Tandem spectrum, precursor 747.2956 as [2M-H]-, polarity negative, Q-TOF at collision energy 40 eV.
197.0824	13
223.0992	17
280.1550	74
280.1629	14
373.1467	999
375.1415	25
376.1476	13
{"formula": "C17H22N6O2S", "smiles": "CNS(=O)(=O)NC1CCN(c2nc3cc(C)nn3c3ccccc23)CC1"}
